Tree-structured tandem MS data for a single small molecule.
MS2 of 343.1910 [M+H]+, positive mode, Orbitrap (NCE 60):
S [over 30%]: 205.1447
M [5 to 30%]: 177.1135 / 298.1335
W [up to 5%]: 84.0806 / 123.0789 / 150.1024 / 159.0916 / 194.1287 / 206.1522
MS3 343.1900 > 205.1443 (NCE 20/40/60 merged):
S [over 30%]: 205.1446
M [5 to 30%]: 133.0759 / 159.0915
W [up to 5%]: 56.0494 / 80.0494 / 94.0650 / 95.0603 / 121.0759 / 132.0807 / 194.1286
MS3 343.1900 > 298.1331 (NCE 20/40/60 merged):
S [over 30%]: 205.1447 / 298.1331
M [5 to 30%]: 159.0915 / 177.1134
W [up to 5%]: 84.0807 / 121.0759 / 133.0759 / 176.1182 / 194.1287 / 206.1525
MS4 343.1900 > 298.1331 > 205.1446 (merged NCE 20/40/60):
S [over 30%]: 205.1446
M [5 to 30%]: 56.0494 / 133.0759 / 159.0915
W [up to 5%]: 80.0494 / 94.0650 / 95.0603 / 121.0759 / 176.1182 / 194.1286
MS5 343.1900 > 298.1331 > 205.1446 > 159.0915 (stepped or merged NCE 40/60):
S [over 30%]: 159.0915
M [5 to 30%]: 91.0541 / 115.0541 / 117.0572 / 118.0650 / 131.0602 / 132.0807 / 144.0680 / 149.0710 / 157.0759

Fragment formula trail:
C14H27N6O2S+ -(C3H10N2O2S)-> C11H17N4+
C14H27N6O2S+ -(C2H7N)-> C12H20N5O2S+ -(CH3NO2S)-> C11H17N4+ -(CH6N2)-> C10H11N2+
- Which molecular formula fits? C14H26N6O2S
- Compound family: Organonitrogen compounds / Amines
- Putative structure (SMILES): Cc1cc(N2CCCCC2)nc(NCCNS(=O)(=O)N(C)C)n1
